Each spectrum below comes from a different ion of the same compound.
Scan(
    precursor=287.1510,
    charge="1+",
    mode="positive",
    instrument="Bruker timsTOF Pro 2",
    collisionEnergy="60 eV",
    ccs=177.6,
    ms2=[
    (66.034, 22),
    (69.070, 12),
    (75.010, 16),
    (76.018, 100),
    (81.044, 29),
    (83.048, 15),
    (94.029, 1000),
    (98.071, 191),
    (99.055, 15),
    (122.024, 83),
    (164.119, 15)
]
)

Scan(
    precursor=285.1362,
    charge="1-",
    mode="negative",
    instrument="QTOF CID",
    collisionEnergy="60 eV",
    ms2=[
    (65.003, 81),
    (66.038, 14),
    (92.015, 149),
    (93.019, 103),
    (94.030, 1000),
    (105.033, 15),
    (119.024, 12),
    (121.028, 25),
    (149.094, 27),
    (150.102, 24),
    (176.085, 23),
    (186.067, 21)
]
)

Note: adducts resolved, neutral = 286.1437 from 287.1510 as [M+H]+, 286.1435 from 285.1362 as [M-H]-.
formula: C15H18N4O2
fragments: from the [M+H]+ precursor, 122.024 C6H4NO2+, 98.071 C4H8N3+, 94.029 C5H4NO+, 76.018 C5H2N+
smiles: C1CCCC1c1cc(NC(=O)c2cncc(O)c2)n(C)n1
